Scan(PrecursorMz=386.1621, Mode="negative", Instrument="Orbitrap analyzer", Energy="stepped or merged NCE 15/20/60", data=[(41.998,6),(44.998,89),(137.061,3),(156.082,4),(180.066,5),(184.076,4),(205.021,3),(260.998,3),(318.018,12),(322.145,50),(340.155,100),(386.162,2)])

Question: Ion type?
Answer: [M+HCOO]-
Question: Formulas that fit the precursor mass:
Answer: C11H25FN5O4P (+3.2 ppm), C14H25F2NO6 (-3.2 ppm), C10H21F6N5O (-3.3 ppm), C11H28N5O3PS (-3.4 ppm), C20H23NO4 (+3.5 ppm); 20 CHNOPSFCl formulas within 5 ppm
Question: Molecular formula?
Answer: C20H23NO4
Question: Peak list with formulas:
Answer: 340.155 C20H22NO4-; 322.145 C20H20NO3-; 180.066 C9H10NO3-; 156.082 C11H10N-; 41.998 CNO-
Question: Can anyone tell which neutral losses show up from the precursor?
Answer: CH2O2 (formic acid from the adduct) to 340.155
Question: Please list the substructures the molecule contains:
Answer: amide, alcohol, methoxy, benzene ring
Question: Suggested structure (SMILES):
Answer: COc1cc(OC)cc(C(=O)NCC2(O)CCc3ccccc3C2)c1
